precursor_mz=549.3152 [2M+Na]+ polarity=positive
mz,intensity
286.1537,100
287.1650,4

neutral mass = 263.1634
formula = C14H21N3O2
precursor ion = C28H42N6NaO4+
instrument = Bruker timsTOF Pro 2
collision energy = 40 eV
ccs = 233.3
